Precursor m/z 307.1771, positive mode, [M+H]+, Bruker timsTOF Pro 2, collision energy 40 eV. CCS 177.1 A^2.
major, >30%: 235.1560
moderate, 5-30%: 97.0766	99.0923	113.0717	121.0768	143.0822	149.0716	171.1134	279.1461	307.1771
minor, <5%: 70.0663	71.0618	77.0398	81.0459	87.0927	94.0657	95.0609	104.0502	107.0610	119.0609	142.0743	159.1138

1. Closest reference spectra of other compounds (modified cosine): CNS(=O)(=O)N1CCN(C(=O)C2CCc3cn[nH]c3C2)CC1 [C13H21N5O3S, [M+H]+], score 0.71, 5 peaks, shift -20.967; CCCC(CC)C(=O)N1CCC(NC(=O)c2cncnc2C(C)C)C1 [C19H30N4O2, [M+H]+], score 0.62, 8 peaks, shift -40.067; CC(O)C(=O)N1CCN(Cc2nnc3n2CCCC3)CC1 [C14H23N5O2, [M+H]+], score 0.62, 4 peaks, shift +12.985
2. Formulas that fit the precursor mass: C15H22N4O3 (+2.1 ppm), C14H27ClN2O3 (-3.9 ppm), C10H23ClN8O (+4.9 ppm), C13H19FN8 (-6.0 ppm), C10H20F2N8O (-9.8 ppm); 15 CHNOPSFCl formulas within 10 ppm
3. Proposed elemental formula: C15H22N4O3
4. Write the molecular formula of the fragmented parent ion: C15H23N4O3+
5. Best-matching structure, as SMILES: C1CC(C(=O)N2CCN(C(=O)OCC)CC2)Cn2cncc21
